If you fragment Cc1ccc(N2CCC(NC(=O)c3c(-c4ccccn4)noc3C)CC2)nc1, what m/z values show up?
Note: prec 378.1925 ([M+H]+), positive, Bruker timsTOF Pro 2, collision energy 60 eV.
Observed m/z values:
> 30 %: 121.0768 [C7H9N2+] 145.0404 [C8H5N2O+]
5–30 %: 78.0344 [C5H4N+] 92.0500 [C6H6N+] 117.0465 [C7H5N2+] 147.0926 [C9H11N2+] 175.1238 [C11H15N2+] 187.0509 [C10H7N2O2+]
≤ 5 %: 94.0653 [C6H8N+] 132.0686 [C8H8N2+] 133.0770 [C8H9N2+] 145.0765 [C9H9N2+] 146.0842 [C9H10N2+] 159.0927 [C10H11N2+] 160.1003 [C10H12N2+] 173.1079 [C11H13N2+]
Ion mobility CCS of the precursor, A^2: 191.7
